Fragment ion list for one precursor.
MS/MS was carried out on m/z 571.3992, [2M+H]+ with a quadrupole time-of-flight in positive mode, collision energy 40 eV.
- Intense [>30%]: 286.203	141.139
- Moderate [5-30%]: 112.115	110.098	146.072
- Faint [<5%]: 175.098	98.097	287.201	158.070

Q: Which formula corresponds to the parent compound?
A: C16H23N5
Q: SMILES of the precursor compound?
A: CC1CCNCCC1NCc1nncn1-c1ccccc1
